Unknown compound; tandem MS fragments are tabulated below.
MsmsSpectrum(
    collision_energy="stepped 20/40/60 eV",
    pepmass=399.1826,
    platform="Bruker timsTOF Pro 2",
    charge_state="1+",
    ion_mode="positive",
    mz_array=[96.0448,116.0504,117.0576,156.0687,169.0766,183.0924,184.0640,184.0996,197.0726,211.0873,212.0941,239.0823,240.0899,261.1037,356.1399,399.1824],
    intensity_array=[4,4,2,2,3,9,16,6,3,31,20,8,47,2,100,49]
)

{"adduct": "[M+H]+", "formula": "C24H22N4O2", "smiles": "c1cc(C=Cc2nc3c(c(=O)[nH]2)CN(C)CC3)cc(OCc2cccc(C#N)c2)c1", "name": "3-{[3-(2-{6-methyl-4-oxo-3H,4H,5H,6H,7H,8H-pyrido[4,3-d]pyrimidin-2-yl}ethenyl)phenoxy]methyl}benzonitrile"}
